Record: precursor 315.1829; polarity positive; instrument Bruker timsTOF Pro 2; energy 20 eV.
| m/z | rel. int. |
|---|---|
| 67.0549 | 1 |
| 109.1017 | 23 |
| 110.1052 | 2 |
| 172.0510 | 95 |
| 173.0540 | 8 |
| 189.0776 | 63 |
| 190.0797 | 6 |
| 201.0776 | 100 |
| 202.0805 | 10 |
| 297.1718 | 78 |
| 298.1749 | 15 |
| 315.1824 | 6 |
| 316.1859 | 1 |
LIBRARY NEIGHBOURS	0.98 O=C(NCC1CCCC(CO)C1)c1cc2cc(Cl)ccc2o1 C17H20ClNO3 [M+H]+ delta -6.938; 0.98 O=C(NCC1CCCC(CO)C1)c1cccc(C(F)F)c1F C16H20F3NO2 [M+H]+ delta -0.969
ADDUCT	[M+H]+
FORMULA	C17H22N4O2
FRAGMENTS	297.1718 C17H21N4O+; 201.0776 C10H9N4O+; 189.0776 C9H9N4O+; 172.0510 C9H6N3O+; 109.1017 C8H13+
NEUTRAL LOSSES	H2O (water) to 297.1718
GROUPS	amide; alcohol; benzene ring
NAME	N-[(2-hydroxy-1-methylcyclohexyl)methyl]-2-phenyl-2H-1,2,3-triazole-4-carboxamide
SMILES	CC1(CNC(=O)c2cnn(-c3ccccc3)n2)CCCCC1O
